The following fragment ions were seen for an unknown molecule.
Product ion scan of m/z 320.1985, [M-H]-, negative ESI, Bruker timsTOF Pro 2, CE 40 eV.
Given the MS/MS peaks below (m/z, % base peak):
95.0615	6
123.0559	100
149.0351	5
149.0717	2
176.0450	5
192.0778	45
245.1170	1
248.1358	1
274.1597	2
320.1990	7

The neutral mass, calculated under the [M-H]- assumption, is 320.1985 + 1.0073 = 321.2058 Da.
We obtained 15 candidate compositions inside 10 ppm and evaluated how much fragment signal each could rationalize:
C10H27N9OS -0.5 ppm, 98%
C17H27N3O3 +1.7 ppm, 99%
C15H32NO4P -3.5 ppm, 95%
C16H32ClNO3 -4.0 ppm, 92%
C15H26F3N3O +9.3 ppm, 95%
Formula C17H27N3O3 matches the most product ion signal (+1.7 ppm, 6 rings plus double bonds).
Peak-by-peak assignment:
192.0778 C9H10N3O2-, loss of C8H16O
176.0450 C8H6N3O2-, loss of C9H20O
149.0351 C7H5N2O2-, loss of C10H21NO
123.0559 C6H7N2O-, loss of C11H19NO2
95.0615 C5H7N2-, loss of C12H19NO3
Bond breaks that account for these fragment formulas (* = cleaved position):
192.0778 *CC(*)NC(=O)c1c(C)c(C)n[nH]c1=O
176.0450 *C(*)NC(=O)c1c(C)c(C)n[nH]c1=O
149.0351 *C(=O)c1c(C)c(C)n[nH]c1=O
123.0559 *c1c(C)c(C)n[nH]c1=O
Hence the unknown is CCOC1CC(NC(=O)c2c(C)c(C)n[nH]c2=O)C1(CC)CC, corresponding to C17H27N3O3.
